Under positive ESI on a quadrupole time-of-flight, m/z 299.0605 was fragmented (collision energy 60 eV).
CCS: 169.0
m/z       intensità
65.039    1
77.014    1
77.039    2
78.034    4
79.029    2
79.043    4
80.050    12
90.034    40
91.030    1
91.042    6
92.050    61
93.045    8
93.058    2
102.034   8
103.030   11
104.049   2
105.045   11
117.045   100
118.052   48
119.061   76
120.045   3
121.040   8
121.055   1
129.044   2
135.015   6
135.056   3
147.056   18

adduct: [M+H]+
candidate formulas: C14H7F5N2 (+1.0 ppm), C15H16Cl2O2 (+1.6 ppm), C14H10N4O2S (+2.6 ppm), C9H11ClN8S (+5.5 ppm); 63 CHNOPSFCl formulas within 10 ppm
formula: C14H10N4O2S
fragments: 119.061 C7H7N2+; 118.052 C7H6N2+; 117.045 C7H5N2+; 92.050 C6H6N+; 90.034 C6H4N+
smiles: c1cn(Cc2nc(-c3ccsc3)no2)c(=O)c(C#N)c1C
